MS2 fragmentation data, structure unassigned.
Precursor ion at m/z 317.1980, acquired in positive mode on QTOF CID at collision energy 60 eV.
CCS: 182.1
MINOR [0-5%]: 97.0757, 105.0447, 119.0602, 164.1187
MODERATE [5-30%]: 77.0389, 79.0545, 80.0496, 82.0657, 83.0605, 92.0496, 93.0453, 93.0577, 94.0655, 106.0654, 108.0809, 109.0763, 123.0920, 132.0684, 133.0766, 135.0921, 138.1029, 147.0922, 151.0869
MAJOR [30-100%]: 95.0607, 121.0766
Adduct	[M+H]+
Formula	C17H24N4O2
Smiles	n1(C)cc(C2CN(Cc3noc4c3CCCC4)CC2CO)cn1
